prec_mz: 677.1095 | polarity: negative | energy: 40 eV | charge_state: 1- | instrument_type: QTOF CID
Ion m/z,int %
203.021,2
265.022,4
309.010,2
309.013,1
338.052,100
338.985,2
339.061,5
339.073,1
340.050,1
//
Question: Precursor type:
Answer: [2M-H]-
Question: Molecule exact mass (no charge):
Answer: 339.0577
Question: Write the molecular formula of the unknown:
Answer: C15H14FNO5S
Question: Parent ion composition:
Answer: C30H27F2N2O10S2-
